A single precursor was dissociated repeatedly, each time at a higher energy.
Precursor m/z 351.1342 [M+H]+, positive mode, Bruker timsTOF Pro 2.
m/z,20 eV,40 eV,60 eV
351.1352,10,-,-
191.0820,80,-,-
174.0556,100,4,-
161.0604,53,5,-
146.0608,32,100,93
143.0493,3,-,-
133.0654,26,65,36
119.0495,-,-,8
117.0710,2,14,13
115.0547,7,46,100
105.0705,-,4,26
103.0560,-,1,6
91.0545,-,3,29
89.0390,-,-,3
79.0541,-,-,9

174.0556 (C10H8NO2+) rules the low-energy spectrum, and 115.0547 (C9H7+) rules the high-energy one.
Q: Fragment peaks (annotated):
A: 191.0820 C10H11N2O2+, 174.0556 C10H8NO2+, 161.0604 C10H9O2+, 146.0608 C9H8NO+, 133.0654 C9H9O+, 117.0710 C9H9+, 115.0547 C9H7+, 105.0705 C8H9+
Q: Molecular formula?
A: C20H18N2O4
Q: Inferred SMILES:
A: O=C(CN1Cc2ccccc2C1=O)NC1CC(C(=O)O)c2ccccc21
